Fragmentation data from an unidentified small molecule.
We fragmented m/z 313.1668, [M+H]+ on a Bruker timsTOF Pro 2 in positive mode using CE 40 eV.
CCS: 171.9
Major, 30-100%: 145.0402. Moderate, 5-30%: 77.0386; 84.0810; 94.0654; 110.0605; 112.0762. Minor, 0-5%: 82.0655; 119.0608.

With [M+H]+ as the ion type, we get M = 313.1668 - 1.0073 = 312.1595.
formula_candidates=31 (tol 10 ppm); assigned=C17H20N4O2; error=+2.9 ppm; rdbe=10
The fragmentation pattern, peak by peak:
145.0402 C8H5N2O+, loss of C9H16N2O
112.0762 C6H10NO+, loss of C11H11N3O
110.0605 C6H8NO+, loss of C11H13N3O
94.0654 C6H8N+, loss of C11H13N3O2
84.0810 C5H10N+, loss of C12H11N3O2; tetrahydropyridinium (piperidine type)
77.0386 C6H5+, loss of C11H16N4O2; phenyl
Substructures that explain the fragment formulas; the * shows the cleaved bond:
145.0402 *c1nc(-c2ccccc2)no1
112.0762 *C(=O)N1CCC(*)CC1
110.0605 *C(=O)N1CCC(*)CC1
84.0810 *C1CCN(*)CC1
Identity: 4-(3-phenyl-1,2,4-oxadiazol-5-yl)-N-(prop-2-en-1-yl)piperidine-1-carboxamide, C17H20N4O2, structure C=CCNC(=O)N1CCC(c2nc(-c3ccccc3)no2)CC1.
